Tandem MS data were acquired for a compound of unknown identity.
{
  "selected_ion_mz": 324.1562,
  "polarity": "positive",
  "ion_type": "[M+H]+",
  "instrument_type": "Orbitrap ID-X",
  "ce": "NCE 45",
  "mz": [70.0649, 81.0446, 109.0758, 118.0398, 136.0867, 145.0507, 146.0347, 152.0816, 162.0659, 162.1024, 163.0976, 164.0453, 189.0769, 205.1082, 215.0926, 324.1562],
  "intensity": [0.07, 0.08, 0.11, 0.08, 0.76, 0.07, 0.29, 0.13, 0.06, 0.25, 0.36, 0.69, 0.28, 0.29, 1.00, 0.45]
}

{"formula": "C16H17N7O", "smiles": "Cc1cncnc1N1CCN(C(=O)c2ccc3nccn3n2)CC1"}
